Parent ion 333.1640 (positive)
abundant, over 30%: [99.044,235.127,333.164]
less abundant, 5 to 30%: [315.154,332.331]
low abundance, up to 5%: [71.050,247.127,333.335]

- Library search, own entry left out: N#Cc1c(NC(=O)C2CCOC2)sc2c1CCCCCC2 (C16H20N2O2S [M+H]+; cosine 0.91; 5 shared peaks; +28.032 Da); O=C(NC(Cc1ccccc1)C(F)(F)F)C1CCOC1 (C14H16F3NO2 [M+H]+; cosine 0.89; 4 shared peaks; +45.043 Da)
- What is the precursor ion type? [M+H]+
- Formula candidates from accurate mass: C18H24N2O2S (+2.6 ppm), C14H24N2O7 (-4.9 ppm), C11H27ClFN4O2P (+6.9 ppm), C10H23ClF2N6O2 (+8.5 ppm); 53 CHNOPSFCl formulas within 10 ppm
- MolecularFormula: C18H24N2O2S
- Detected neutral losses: H2O (water) to 315.154
- Connectivity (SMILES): CC(C)(C)C1CCc2c(sc(NC(=O)C3CCOC3)c2C#N)C1
- Instrument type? Bruker timsTOF Pro 2
- CE: 20 eV
- CCS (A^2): 192.1
